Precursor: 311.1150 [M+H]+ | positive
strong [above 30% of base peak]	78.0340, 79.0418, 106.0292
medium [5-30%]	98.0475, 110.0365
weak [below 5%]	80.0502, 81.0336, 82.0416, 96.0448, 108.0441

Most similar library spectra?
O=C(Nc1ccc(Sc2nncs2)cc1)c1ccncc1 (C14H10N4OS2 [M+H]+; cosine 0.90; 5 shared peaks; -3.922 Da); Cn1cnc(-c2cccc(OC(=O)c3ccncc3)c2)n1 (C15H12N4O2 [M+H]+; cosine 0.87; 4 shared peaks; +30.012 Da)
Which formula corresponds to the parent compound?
C16H14N4O3
Predicted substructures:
amide, benzene ring, pyridine
Proposed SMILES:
Cc1nnc(COc2ccc(NC(=O)c3ccncc3)cc2)o1
Instrument:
Bruker timsTOF Pro 2
Collision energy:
60 eV
